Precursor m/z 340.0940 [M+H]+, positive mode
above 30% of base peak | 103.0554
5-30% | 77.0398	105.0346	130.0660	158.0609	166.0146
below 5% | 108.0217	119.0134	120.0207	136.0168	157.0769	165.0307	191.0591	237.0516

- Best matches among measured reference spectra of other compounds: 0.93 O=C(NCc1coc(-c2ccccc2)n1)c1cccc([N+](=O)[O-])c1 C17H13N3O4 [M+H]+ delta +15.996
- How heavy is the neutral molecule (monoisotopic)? 339.0855
- Formula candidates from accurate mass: C15H18FN3OS2 (-2.4 ppm), C10H18F4NO5P (+2.5 ppm), C17H13N3O5 (+3.5 ppm), C12H19FNO7P (-4.7 ppm); 85 CHNOPSFCl formulas within 10 ppm
- Provide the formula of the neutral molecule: C17H13N3O5
- Any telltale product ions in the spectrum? 105.0346 = benzoyl; 77.0398 = phenyl
- Proposed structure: c1(C(=O)NCc2coc(-c3ccccc3)n2)ccc([N+](=O)[O-])c(O)c1
- Which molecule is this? 3-hydroxy-4-nitro-N-[(2-phenyl-1,3-oxazol-4-yl)methyl]benzamide
- MS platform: Bruker timsTOF Pro 2
- Energy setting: 40 eV
- Collision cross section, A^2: 181.5
